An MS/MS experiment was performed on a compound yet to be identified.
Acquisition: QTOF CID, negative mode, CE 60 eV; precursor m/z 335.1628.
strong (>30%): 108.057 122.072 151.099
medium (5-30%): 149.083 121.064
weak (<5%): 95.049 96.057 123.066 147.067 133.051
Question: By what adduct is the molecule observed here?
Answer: [M-H]-
Question: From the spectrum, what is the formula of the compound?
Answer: C18H20N6O
Question: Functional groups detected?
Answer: amide; benzene ring; pyrrolidine; pyrazole
Question: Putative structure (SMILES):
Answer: Cc1nc(C2CCN(C(=O)c3cnn(Cc4ccccc4)c3)C2)n[nH]1
